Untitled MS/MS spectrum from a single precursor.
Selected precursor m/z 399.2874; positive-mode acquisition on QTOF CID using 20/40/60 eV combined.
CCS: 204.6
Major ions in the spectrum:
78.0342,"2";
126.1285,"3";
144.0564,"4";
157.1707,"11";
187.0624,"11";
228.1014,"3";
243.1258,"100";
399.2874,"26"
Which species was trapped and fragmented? [M+H]+. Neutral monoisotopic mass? 398.2794. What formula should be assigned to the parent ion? C22H35N6O+. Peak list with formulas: 243.1258 C13H15N4O+, 187.0624 C9H7N4O+, 157.1707 C9H21N2+, 144.0564 C8H6N3+, 126.1285 C8H16N+. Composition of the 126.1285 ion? C8H16N+. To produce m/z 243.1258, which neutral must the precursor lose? C9H20N2. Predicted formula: C22H34N6O. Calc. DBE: 9. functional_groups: tertiary amine, urea, pyridine, piperidine, pyrazole. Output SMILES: CN(CCC1CCCCN1C)C(=O)Nc1cc(C(C)(C)C)nn1-c1ccccn1.
